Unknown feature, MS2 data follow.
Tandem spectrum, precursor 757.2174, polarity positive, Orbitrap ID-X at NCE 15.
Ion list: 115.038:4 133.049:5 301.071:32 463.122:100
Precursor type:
[M+H]+
Neutral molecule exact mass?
756.2113
Precursor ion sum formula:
C33H41O20+
Write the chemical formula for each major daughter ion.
463.122 C22H23O11+; 301.071 C16H13O6+; 133.049 C5H9O4+
Assignment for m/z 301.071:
C16H13O6+
Precursor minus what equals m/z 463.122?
C11H18O9
Which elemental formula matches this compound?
C33H40O20
Q: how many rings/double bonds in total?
14
To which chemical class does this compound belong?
Phenylpropanoids and polyketides > Flavonoids
Assign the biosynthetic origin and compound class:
Shikimates and Phenylpropanoids > Flavonoids
Which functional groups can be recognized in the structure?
phenol, alcohol, methoxy, glycoside, benzene ring
Best-matching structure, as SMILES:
COc1cc(O)c2c(=O)c(OC3OC(CO)C(O)C(O)C3OC3OCC(O)(CO)C3O)c(-c3ccc(OC4OC(CO)C(O)C(O)C4O)cc3)oc2c1
Any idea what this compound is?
Complanatoside b
